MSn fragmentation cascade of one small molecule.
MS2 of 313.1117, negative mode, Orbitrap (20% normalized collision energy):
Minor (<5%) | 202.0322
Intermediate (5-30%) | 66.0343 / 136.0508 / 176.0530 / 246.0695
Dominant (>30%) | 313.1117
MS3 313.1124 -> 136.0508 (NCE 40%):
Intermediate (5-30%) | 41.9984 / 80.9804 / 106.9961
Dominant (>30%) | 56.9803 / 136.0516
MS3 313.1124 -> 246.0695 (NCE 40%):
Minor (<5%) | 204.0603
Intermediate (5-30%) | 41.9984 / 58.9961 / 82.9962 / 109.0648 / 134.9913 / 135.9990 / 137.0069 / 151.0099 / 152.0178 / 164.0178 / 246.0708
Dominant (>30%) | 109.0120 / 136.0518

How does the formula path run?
C16H17N4OS- -(C10H11NS)-> C6H6N3O-
C16H17N4OS- -(C4H5N)-> C12H12N3OS-
adduct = [M-H]-
formula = C16H18N4OS
smiles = c1sccc1C(CC(=O)Nc1c(C)n[nH]c1C)n1cccc1
name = EiM08-39301
